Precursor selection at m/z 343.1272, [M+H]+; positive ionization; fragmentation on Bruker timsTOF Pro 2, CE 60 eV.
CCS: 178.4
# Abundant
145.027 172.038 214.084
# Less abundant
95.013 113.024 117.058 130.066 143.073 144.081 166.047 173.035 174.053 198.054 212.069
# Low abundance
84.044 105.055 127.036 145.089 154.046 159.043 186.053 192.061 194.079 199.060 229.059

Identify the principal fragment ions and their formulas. 214.084 C11H11F3N+; 212.069 C11H9F3N+; 198.054 C10H7F3N+; 174.053 C8H7F3N+; 172.038 C8H5F3N+; 145.027 C7H4F3+; 113.024 C5H5O3+; 95.013 C5H3O2+. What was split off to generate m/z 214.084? C5H7NO3. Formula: C16H17F3N2O3. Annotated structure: O=C(O)C1(C(=O)NC2CCN(c3ccc(C(F)(F)F)cc3)C2)CC1.
